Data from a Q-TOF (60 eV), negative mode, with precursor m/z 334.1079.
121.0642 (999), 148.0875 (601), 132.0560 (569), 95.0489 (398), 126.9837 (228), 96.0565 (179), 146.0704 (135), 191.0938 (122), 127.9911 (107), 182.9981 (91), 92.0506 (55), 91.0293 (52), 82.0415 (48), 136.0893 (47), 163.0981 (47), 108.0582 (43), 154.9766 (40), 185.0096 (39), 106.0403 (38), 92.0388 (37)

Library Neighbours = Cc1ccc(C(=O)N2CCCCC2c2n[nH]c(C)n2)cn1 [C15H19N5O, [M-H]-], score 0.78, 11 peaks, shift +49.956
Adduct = [M-H]-
Candidate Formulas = C15H18ClN5O2 (+0.8 ppm), C13H17N7O2S (-3.8 ppm), C10H24ClFN3O4P (-7.5 ppm), C10H15F6N5O (-8.7 ppm); 68 CHNOPSFCl formulas within 10 ppm
Formula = C15H18ClN5O2
Fragments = 148.0875 C8H10N3-; 132.0560 C7H6N3-; 95.0489 C6H7O-
Smiles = COc1ncc(C(=O)N2CCCCC2c2n[nH]c(C)n2)cc1Cl
Name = 3-chloro-2-methoxy-5-[2-(5-methyl-1H-1,2,4-triazol-3-yl)piperidine-1-carbonyl]pyridine
